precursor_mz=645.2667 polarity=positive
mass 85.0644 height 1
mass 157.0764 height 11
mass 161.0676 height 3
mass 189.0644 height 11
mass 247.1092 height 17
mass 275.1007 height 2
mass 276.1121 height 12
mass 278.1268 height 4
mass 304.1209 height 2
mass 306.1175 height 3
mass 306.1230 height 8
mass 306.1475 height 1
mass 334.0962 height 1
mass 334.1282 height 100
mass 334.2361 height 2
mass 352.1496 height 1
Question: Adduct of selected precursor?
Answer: [2M+Na]+
Question: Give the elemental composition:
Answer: C16H17N5O2
Question: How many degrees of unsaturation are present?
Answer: 11
Question: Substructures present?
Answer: benzene ring
Question: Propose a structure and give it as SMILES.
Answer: Cc1ccc(-c2noc(-c3cn(CC4(C)COC4)nn3)n2)cc1
Question: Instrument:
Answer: Bruker timsTOF Pro 2
Question: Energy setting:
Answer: 60 eV
Question: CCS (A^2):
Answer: 255.4
